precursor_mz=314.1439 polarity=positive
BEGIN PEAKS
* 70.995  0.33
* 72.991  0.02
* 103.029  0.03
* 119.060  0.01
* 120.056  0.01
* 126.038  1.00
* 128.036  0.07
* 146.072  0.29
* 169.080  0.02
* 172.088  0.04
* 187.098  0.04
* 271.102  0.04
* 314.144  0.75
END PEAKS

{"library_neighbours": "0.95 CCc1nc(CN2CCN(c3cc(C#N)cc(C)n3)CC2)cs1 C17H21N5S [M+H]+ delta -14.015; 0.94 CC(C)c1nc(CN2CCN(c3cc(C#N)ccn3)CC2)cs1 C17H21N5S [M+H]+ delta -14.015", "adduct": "[M+H]+", "formula": "C16H19N5S", "fragments": "271.102 C14H15N4S+; 172.088 C10H10N3+; 146.072 C8H8N3+; 128.036 C8H4N2+; 126.038 C6H8NS+", "smiles": "CCc1nc(CN2CCN(c3cc(C#N)ccn3)CC2)cs1", "instrument": "Bruker timsTOF Pro 2", "collision_energy": "20/40/60 eV combined", "ccs": "182.1"}
